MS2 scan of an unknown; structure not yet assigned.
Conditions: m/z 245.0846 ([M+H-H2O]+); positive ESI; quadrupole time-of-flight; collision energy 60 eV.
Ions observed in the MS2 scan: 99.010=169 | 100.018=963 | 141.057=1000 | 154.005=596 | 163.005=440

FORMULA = C14H15ClN2O
SMILES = N#Cc1ccc(N2CCC(O)(C3CC3)C2)cc1Cl
